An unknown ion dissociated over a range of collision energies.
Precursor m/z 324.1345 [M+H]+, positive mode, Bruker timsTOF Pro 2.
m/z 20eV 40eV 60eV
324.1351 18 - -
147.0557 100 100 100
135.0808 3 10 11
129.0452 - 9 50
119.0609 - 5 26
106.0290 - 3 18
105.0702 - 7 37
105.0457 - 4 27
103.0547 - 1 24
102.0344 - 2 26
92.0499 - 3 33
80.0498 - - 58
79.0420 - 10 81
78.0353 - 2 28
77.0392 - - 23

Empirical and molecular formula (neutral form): C18H17N3O3. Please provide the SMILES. COc1ccccc1C(C)NC(=O)c1cc(-c2cccnc2)on1.
